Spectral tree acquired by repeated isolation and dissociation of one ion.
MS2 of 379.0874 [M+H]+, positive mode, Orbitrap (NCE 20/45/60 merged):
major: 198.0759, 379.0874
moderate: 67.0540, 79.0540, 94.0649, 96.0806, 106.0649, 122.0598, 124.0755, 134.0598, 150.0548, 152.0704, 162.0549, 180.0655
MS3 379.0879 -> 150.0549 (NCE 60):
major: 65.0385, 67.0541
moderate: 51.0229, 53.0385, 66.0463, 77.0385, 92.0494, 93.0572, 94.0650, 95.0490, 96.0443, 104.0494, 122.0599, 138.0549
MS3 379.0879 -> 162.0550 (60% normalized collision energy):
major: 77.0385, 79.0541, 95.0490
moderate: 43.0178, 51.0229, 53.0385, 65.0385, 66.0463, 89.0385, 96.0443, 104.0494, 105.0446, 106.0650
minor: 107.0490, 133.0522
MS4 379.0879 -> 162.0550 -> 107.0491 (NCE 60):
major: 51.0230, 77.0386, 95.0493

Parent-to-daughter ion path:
C18H20ClN2O3S+ -(C10H12ClNOS)-> C8H8NO2+
C18H20ClN2O3S+ -(C9H12ClNOS)-> C9H8NO2+ -(C2HNO)-> C7H7O+
formula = C18H19ClN2O3S
smiles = S1CCCN(C(=O)c2coc(C3CCOCC3)n2)c2cc(Cl)ccc21
name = 7-chloro-5-[2-(oxan-4-yl)-1,3-oxazole-4-carbonyl]-2,3,4,5-tetrahydro-1,5-benzothiazepine
